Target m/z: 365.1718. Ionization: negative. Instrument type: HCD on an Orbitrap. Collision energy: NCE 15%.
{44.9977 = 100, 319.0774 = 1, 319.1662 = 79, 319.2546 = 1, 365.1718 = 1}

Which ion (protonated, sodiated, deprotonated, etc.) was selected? [M+HCOO]-. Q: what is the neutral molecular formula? C17H24N2O4. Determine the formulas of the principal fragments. 319.1662 C17H23N2O4-. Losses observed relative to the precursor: CH2O2 (formic acid from the adduct) to 319.1662. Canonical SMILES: c1c(C(=O)NCCCC(=O)NC)cc(OC)c(OC)c1CC=C.
